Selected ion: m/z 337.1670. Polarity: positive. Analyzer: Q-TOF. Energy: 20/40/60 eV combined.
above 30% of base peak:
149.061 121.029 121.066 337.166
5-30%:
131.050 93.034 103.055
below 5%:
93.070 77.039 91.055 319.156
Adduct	[M+H]+
Candidate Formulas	C16H21FN4O3 (-0.1 ppm), C12H25F4N2O2P (+2.2 ppm), C19H20N4O2 (+3.3 ppm), C14H21ClN8 (+5.8 ppm), C16H26F2O3S (+7.9 ppm); 41 CHNOPSFCl formulas within 10 ppm
Formula	C19H20N4O2
Precursor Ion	C19H21N4O2+
Name	2-ethoxy-N-[2-(4-ethyl-4H-1,2,4-triazol-3-yl)phenyl]benzamide
Smiles	CCOc1ccccc1C(=O)Nc1ccccc1-c1nncn1CC
